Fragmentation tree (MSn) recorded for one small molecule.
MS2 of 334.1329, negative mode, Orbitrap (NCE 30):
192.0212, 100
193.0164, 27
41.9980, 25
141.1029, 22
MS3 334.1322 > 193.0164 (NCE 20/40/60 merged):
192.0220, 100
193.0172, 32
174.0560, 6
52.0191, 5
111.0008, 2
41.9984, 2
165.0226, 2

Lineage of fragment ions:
C17H21ClN3O2- -(C8H15NO)-> C9H6ClN2O-
- Adduct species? [M-H]-
- Neutral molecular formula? C17H22ClN3O2
- SMILES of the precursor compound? CC1CCCN(C(=O)NC2CC(=O)N(c3ccc(Cl)cc3)C2)C1
